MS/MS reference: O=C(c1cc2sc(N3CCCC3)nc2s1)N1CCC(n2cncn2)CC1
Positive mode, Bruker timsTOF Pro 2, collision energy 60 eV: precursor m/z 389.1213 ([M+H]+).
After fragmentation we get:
{"data": {"68.980": 2, "71.991": 5, "82.065": 4, "100.952": 5, "109.076": 4, "112.952": 7, "114.038": 93, "116.034": 5, "127.963": 3, "139.963": 3, "154.974": 2, "165.048": 3, "166.974": 15, "175.033": 4, "176.040": 6, "209.021": 100, "211.017": 12, "237.016": 49, "239.012": 6}}
CCS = 195.9
